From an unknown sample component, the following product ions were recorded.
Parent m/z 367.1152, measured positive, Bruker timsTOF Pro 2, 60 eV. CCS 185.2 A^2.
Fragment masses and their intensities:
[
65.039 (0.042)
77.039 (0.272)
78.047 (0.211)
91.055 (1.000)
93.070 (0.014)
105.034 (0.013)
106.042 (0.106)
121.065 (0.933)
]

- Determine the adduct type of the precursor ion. [M+H]+
- Determine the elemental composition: C17H22N2O3S2
- Structure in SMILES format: CCN(CC)S(=O)(=O)c1ccc(SCc2cccc(OC)c2)nc1
